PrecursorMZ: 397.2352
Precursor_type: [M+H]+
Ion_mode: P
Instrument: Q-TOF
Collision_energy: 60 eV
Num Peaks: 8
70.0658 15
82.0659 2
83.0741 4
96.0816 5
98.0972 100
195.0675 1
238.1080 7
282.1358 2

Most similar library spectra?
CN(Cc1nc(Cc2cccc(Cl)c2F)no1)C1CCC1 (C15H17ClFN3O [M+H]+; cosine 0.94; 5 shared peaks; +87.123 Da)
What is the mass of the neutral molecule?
396.2274
Which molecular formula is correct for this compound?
C21H28N6O2
Detected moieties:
amide, tertiary amine, aniline nitrogen, benzene ring, piperidine, morpholine, pyrimidine
Annotated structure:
CN1CCC(Nc2ccccc2NC(=O)c2ccnc(N3CCOCC3)n2)CC1
